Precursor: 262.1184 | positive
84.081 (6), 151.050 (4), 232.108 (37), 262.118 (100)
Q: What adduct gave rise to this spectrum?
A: [M+H]+
Q: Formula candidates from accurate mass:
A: C11H17F2N3S (0.0 ppm), C13H15N3O3 (-0.8 ppm), C8H16ClN7O (+2.4 ppm); 8 CHNOPSFCl formulas within 5 ppm
Q: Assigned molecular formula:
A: C13H15N3O3
Q: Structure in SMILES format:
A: CCC1(c2nc(-c3ccncc3OC)no2)COC1
Q: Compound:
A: 4-[5-(3-ethyloxetan-3-yl)-1,2,4-oxadiazol-3-yl]-3-methoxypyridine
Q: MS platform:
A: Orbitrap ID-X
Q: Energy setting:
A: 20% (normalized)
